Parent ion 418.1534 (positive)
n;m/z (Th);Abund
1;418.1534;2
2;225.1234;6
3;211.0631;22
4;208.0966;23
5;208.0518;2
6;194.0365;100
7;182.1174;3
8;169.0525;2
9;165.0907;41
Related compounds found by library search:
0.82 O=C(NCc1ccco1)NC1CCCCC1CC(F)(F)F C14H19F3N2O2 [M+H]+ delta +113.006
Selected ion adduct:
[M+H]+
Formulas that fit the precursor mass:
C21H24ClN3O4 (+1.4 ppm), C11H24F5N5O4S (-1.9 ppm), C17H22F3N5O2S (+3.6 ppm), C16H24ClF4N3O3 (+4.5 ppm); 74 CHNOPSFCl formulas within 5 ppm
What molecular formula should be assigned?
C21H24ClN3O4
Which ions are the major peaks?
225.1234 C11H17N2O3+, 211.0631 C10H12ClN2O+, 208.0966 C11H14NO3+, 194.0365 C10H9ClNO+, 165.0907 C10H13O2+
Canonical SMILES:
COc1ccc(CCNC(=O)NC2CC(=O)N(c3ccc(Cl)cc3)C2)cc1OC
Which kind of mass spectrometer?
Orbitrap ID-X
Which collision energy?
NCE 30%
